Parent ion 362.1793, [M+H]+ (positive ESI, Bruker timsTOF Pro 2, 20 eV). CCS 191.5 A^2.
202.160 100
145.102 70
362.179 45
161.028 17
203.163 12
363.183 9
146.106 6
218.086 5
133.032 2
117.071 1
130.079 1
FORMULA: C20H27NO3S
SMILES: Cc1ccccc1C1CC(N(C(=O)CC2CCS(=O)(=O)C2)C2CC2)C1
NAME: N-cyclopropyl-2-(1,1-dioxo-1lambda6-thiolan-3-yl)-N-[3-(2-methylphenyl)cyclobutyl]acetamide
